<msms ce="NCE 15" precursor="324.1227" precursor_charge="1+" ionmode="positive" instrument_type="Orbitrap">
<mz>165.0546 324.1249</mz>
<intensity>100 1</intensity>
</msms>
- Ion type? [M+H]+
- Formulas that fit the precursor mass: C9H15F2N7O4 (+0.2 ppm), C19H17NO4 (-1.0 ppm), C12H17N7O2S (-3.2 ppm), C16H18FNO5 (-4.6 ppm); 27 CHNOPSFCl formulas within 5 ppm
- Elemental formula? C19H17NO4
- Loss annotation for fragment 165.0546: C10H9NO
- Compound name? GNF-Pf-1456
- Best-matching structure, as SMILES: COc1cccc(OC)c1C(=O)Oc1cccc2ccc(C)nc12
